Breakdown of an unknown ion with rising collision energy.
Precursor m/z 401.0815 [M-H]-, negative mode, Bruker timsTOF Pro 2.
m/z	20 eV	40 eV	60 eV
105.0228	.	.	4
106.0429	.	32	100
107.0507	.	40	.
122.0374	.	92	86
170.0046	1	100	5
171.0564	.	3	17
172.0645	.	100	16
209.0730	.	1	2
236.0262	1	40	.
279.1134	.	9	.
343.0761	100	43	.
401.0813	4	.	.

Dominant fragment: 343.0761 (C17H15N2O4S-) at low energy, 106.0429 (C7H6O-) at high energy.
Candidate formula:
C19H18N2O6S
Identify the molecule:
2-{4-[(2-cyclopropyl-1,3-benzoxazol-5-yl)sulfamoyl]-2-methylphenoxy}acetic acid
What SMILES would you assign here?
Cc1cc(S(=O)(=O)Nc2ccc3oc(C4CC4)nc3c2)ccc1OCC(=O)O
